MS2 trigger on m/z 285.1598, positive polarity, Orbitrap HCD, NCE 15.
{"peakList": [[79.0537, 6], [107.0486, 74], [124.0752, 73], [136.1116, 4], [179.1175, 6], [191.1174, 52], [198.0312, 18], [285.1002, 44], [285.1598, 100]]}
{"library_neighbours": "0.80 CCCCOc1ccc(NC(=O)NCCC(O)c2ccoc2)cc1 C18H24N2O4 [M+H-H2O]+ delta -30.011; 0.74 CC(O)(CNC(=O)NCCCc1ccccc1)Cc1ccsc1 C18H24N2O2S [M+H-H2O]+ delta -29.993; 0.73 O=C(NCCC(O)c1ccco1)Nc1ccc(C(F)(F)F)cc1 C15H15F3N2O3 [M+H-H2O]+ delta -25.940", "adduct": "[M+H-H2O]+", "neutral_mass": "302.1630", "candidate_formulas": "C17H22N2O3 (+0.2 ppm), C14H26ClF3O (+2.2 ppm), C13H26F3O2P (+2.8 ppm); 12 CHNOPSFCl formulas within 5 ppm", "formula": "C17H22N2O3", "fragments": "191.1174 C11H15N2O+, 179.1175 C10H15N2O+, 136.1116 C9H14N+, 124.0752 C7H10NO+, 107.0486 C7H7O+, 79.0537 C6H7+", "groups": "alcohol; urea; benzene ring; furan", "smiles": "O=C(NCCCc1ccccc1)NCCC(O)c1ccoc1"}
